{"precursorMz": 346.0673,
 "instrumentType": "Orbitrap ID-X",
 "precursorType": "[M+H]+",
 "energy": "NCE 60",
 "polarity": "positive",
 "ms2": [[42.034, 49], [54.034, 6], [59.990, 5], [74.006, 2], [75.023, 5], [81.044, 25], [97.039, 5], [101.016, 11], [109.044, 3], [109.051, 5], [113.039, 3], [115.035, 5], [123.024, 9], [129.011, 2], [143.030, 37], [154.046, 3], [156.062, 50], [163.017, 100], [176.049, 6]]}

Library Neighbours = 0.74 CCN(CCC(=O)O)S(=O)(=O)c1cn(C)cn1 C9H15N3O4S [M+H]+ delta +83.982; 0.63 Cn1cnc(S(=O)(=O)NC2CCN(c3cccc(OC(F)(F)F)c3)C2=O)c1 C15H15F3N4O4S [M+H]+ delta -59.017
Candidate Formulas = C14H17FNO4PS (+0.1 ppm), C13H13F2N3O4S (+1.6 ppm), C9H18ClFN5O2PS (+2.6 ppm), C10H17ClF5NO2S (+3.3 ppm), C17H16NO3PS (+3.4 ppm); 53 CHNOPSFCl formulas within 5 ppm
Formula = C13H13F2N3O4S
Fragments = 176.049 C5H10N3O2S+; 156.062 C8H8F2N+; 143.030 C7H5F2O+; 123.024 C7H4FO+; 101.016 C3H5N2S+; 81.044 C4H5N2+; 75.023 C6H3+; 42.034 C2H4N+
Diagnostic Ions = 109.044 = fluorobenzyl
Smiles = CN(C(C(=O)O)c1c(F)cccc1F)S(=O)(=O)c1cn(C)cn1
